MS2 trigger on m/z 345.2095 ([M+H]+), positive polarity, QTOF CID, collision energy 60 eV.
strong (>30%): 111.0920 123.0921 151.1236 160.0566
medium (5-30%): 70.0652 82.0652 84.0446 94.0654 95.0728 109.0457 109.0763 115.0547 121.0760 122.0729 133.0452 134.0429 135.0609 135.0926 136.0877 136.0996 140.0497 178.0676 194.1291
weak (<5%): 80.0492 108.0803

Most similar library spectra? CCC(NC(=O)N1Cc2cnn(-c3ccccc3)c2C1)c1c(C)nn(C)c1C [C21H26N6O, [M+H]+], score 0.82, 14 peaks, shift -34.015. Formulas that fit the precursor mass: C19H25FN4O (+2.9 ppm), C19H28N4S (-3.6 ppm), C13H30ClFN4O3 (+9.2 ppm); 30 CHNOPSFCl formulas within 10 ppm. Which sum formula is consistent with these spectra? C19H25FN4O. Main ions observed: 160.0566 C10H7FN+; 136.0996 C8H12N2+; 135.0609 C9H8F+; 123.0921 C7H11N2+; 115.0547 C9H7+; 111.0920 C6H11N2+; 109.0763 C6H9N2+; 94.0654 C6H8N+. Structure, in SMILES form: CCC(NC(=O)N1CCc2cc(F)ccc2C1)c1c(C)nn(C)c1C. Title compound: 6-fluoro-N-[1-(1,3,5-trimethyl-1H-pyrazol-4-yl)propyl]-1,2,3,4-tetrahydroisoquinoline-2-carboxamide.
